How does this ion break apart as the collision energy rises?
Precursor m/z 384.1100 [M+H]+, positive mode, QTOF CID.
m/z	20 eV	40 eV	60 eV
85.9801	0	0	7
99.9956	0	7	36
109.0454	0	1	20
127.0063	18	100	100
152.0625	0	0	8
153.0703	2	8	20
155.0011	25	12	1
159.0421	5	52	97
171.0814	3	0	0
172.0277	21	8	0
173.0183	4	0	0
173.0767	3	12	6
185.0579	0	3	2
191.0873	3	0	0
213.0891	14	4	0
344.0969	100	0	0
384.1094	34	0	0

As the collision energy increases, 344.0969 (C18H16ClFN3O+) gives way to 127.0063 (C5H4ClN2+) as the dominant ion.
- Identify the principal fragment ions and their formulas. 344.0969 C18H16ClFN3O+, 213.0891 C12H12F3+, 172.0277 C6H7ClN3O+, 159.0421 C8H6F3+, 155.0011 C6H4ClN2O+, 127.0063 C5H4ClN2+
- Anyone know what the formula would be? C18H17ClF3N3O
- Can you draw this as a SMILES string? Cc1ncc(Cl)c(C(=O)NC2CCCC2c2ccccc2C(F)(F)F)n1
